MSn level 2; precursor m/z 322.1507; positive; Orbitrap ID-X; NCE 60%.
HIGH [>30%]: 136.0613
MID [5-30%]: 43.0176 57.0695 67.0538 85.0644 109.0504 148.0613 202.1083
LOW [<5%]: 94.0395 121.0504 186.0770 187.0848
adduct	[M+H]+
formula	C14H19N5O4
name	famciclovir
smiles	CC(=O)OCC(CCn1cnc2cnc(N)nc21)COC(C)=O
